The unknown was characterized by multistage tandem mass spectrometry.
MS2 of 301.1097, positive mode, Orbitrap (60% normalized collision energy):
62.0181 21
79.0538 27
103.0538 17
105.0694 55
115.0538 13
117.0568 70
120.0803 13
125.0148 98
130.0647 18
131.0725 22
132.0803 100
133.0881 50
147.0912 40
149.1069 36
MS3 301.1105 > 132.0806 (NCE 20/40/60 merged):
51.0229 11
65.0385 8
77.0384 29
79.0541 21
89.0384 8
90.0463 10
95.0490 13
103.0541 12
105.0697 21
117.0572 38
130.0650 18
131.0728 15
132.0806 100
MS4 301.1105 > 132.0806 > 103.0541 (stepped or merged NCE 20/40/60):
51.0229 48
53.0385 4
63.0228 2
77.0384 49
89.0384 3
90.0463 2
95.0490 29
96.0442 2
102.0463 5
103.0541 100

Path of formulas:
C17H18ClN2O+ -(C8H8ClNO)-> C9H10N+ -(CH3N)-> C8H7+
Q: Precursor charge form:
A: [M+H]+
Q: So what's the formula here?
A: C17H17ClN2O
Q: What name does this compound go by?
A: 2-(4-chlorophenyl)-N-[(5-cyclopropylpyridin-3-yl)methyl]acetamide
Q: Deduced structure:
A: c1(Cl)ccc(CC(=O)NCc2cncc(C3CC3)c2)cc1
